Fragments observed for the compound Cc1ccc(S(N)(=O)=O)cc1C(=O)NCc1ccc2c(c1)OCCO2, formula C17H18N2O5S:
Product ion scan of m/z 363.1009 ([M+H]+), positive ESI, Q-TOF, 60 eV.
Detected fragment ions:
149.0601 999 C9H9O2+
123.0446 558 C7H7O2+
77.0394 304 C6H5+
105.0339 221 C7H5O+
121.0656 187 C8H9O+
131.0496 118 C9H7O+
93.0706 94 C7H9+
103.0548 85 C8H7+
Ion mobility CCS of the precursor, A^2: 191.2
